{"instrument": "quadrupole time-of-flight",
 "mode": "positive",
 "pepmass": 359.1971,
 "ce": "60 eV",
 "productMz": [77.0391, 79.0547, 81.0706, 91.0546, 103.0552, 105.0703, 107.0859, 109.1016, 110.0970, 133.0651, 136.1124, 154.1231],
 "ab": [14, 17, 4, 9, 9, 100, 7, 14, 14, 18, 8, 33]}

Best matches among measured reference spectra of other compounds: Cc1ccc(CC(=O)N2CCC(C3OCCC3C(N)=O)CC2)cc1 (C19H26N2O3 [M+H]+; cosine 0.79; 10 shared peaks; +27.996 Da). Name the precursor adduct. [M+H]+. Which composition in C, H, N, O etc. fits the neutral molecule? C20H26N2O4. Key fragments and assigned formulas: 154.1231 C9H16NO+; 133.0651 C9H9O+; 110.0970 C7H12N+; 105.0703 C8H9+; 79.0547 C6H7+. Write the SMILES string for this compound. NC(=O)C1CCC(C2CCN(C(=O)Cc3ccc4c(c3)COC4)CC2)O1. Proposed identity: (2R,5S)-5-{1-[2-(1,3-dihydro-2-benzofuran-5-yl)acetyl]piperidin-4-yl}oxolane-2-carboxamide.
